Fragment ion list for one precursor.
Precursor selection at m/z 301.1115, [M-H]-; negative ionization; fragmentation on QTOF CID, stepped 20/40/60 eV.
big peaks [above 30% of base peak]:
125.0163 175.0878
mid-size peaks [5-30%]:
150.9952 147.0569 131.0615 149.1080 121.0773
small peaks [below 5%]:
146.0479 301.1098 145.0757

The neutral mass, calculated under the [M-H]- assumption, is 301.1115 + 1.0073 = 302.1188 Da.
At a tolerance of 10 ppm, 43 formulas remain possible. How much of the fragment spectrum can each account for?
C17H19ClN2O +0.6 ppm, 100%
C8H15FN10S +0.6 ppm, 100%
C12H16F2N4O3 -0.9 ppm, 100%
C16H19N2O2P +1.2 ppm, 100%
C15H18N4OS -4.5 ppm, 100%
On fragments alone C17H19ClN2O and C8H15FN10S are a draw. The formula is C17H19ClN2O (+0.6 ppm, RDBE 9).
Can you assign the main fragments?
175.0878 C10H11N2O-, loss of C7H7Cl
150.9952 C8H4ClO-, loss of C9H14N2
147.0569 C8H7N2O-, loss of C9H11Cl
131.0615 C8H7N2-, loss of C9H11ClO
125.0163 C7H6Cl-, loss of C10H12N2O
Formula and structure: C17H19ClN2O; CCNc1cc(C)ccc1NC(=O)Cc1ccc(Cl)cc1
